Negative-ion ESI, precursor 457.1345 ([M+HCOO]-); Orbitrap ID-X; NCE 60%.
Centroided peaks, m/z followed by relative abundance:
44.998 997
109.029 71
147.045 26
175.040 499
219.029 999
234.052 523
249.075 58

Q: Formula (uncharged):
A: C19H24O10
Q: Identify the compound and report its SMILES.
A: COc1cc(C)c2c(OC)c(C)c(=O)oc2c1OC1OC(CO)C(O)C(O)C1O
